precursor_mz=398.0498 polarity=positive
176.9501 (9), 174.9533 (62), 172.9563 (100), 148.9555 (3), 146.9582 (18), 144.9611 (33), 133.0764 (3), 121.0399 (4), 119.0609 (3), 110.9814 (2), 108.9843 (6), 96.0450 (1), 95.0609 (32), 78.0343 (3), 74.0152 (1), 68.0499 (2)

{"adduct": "[M+H]+", "formula": "C17H17Cl2N3O2S", "smiles": "CSCCC(NC(=O)c1ccc(Cl)cc1Cl)C(=O)Nc1cccnc1", "instrument": "Bruker timsTOF Pro 2", "collision_energy": "60 eV", "ccs": "197.8"}
